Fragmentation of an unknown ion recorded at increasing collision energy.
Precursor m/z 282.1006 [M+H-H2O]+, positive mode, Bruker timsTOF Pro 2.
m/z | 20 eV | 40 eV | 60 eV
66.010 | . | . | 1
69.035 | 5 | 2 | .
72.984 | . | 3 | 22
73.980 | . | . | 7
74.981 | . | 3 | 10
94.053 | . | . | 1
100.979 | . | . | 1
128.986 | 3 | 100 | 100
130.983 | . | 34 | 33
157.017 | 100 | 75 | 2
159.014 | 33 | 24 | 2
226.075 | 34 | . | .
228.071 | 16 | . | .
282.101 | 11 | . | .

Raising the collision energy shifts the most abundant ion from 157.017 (C6H6ClN2O+) to 128.986 (C4H2ClN2O+).
1. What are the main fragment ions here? 226.075 C10H13ClN3O+; 157.017 C6H6ClN2O+; 128.986 C4H2ClN2O+
2. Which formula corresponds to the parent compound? C13H18ClN3O3
3. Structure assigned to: 3-[1-(4-chloro-1-ethyl-1H-pyrazol-5-yl)-N-cyclopropylformamido]-2-methylpropanoic acid
4. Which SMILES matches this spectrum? CCn1ncc(Cl)c1C(=O)N(CC(C)C(=O)O)C1CC1
